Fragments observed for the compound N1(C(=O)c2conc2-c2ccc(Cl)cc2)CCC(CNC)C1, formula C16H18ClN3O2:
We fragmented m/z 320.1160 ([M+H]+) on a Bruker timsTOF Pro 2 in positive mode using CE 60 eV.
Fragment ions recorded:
**above 30% of base peak** 111.001 [C6H4Cl+], 123.001, 150.011 [C8H5ClN+], 178.006 [C9H5ClNO+]
**5-30%** 75.024 [C6H3+], 84.082 [C5H10N+], 99.000, 114.035 [C8H4N+]
**below 5%** 74.016 [C6H2+], 115.124 [C6H15N2+], 123.996, 139.007
